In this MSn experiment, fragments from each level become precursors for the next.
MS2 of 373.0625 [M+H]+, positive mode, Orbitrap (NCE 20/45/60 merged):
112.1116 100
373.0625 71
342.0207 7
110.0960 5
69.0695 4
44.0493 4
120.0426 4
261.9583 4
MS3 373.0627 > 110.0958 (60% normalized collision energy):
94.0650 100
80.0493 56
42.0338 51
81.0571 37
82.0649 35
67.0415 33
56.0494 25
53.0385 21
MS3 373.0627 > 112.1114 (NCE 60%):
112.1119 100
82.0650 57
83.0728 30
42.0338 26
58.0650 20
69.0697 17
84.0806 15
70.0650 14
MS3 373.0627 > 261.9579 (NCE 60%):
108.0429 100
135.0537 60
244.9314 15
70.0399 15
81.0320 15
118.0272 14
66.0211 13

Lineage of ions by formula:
C12H18IN6+ -(C5H6IN5)-> C7H12N+
C12H18IN6+ -(C5H4IN5)-> C7H14N+
C12H18IN6+ -(C7H13N)-> C5H5IN5+
Question: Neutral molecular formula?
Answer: C12H17IN6
Question: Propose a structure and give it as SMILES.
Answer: CN1CCC(Cn2nc(I)c3c(N)ncnc32)CC1
